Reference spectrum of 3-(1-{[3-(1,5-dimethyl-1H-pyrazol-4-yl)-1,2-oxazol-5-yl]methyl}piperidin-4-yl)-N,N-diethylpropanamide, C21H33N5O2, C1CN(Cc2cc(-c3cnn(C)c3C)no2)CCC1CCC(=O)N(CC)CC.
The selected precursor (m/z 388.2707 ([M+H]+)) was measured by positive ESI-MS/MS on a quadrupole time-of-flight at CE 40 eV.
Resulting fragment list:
<peaks>
74.097 : 2
86.097 : 5
100.076 : 18
110.097 : 3
124.113 : 2
148.088 : 2
152.108 : 15
154.123 : 2
176.083 : 12
182.155 : 100
196.170 : 5
223.182 : 3
225.197 : 45
</peaks>
